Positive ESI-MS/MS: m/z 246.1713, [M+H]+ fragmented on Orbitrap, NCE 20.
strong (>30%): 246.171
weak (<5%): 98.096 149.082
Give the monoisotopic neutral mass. 245.1640. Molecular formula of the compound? C13H19N5. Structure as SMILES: CC1CCNCC1N(C)c1ncnc2[nH]ccc12.
